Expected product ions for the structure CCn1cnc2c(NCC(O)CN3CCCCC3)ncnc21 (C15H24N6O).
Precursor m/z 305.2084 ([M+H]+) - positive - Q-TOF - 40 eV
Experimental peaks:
Ion m/z    norm. int. assignment
--------------------------------
96.081     3          C6H10N+
98.097     28         C6H12N+
124.113    28         C8H14N+
142.123    12         C8H16NO+
147.067    2          C7H7N4+
148.062    15         C6H6N5+
164.094    3          C7H10N5+
174.078    13         C8H8N5+
176.094    49         C8H10N5+
190.109    9          C9H12N5+
192.089    7          C8H10N5O+
202.109    30         C10H12N5+
220.120    100        C10H14N5O+
287.198    3          C15H23N6+
